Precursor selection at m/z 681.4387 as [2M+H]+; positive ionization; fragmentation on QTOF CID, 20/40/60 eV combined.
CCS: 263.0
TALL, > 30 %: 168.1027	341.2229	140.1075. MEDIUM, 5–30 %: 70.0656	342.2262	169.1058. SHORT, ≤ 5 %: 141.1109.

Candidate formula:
C21H28N2O2
Write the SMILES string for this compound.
CCCC(=O)N1CCCC1C(=O)N1CC2(CCCC2)c2ccccc21
